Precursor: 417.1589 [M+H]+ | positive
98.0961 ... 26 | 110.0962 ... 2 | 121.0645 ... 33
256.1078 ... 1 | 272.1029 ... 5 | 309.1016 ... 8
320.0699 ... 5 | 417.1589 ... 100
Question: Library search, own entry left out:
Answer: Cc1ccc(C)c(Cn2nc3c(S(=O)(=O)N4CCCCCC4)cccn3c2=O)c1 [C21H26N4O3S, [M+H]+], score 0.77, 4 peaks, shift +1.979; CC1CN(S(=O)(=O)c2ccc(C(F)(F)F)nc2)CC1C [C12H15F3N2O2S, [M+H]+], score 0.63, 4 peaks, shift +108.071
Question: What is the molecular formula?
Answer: C20H24N4O4S
Question: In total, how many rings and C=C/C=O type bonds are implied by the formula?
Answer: 11
Question: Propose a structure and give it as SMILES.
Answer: COc1cccc(Cn2nc3ccc(S(=O)(=O)N4CCC(C)CC4)cn3c2=O)c1
Question: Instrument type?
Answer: Orbitrap ID-X
Question: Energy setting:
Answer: NCE 20%
